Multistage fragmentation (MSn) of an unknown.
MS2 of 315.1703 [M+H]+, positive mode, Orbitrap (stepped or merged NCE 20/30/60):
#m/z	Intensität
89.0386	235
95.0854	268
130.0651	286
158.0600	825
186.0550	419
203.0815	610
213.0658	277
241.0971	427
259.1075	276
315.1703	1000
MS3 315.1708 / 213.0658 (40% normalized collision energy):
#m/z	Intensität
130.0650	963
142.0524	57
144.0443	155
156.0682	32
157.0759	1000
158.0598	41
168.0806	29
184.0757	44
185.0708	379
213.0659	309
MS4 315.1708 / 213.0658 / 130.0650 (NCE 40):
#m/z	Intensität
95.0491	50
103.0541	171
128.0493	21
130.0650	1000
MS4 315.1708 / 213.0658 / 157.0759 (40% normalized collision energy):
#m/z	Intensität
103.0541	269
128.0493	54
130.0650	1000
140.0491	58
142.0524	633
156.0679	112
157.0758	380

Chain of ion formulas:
C18H23N2O3+, minus C6H14O gives C12H9N2O2+, minus C3HNO2 gives C9H8N+
C18H23N2O3+, minus C6H14O gives C12H9N2O2+, minus C2O2 gives C10H9N2+
Q: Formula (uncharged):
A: C18H22N2O3
Q: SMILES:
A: Cn1c(=O)cc(C(=O)NC2CCOC(C)(C)C2)c2ccccc21
